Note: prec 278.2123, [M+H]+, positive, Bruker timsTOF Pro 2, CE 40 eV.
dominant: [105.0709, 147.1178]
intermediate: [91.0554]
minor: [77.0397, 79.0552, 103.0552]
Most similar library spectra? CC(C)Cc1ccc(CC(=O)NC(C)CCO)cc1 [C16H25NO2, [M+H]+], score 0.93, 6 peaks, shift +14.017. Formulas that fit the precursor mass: C10H27N7S (+0.6 ppm), C14H28FNO3 (-1.1 ppm), C17H27NO2 (+3.0 ppm), C10H24FN7O (+8.6 ppm); 6 CHNOPSFCl formulas within 10 ppm. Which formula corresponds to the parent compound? C17H27NO2. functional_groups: alcohol, secondary amine, benzene ring. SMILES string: OC1(CNCc2ccc(CC(C)C)cc2)CCOCC1.
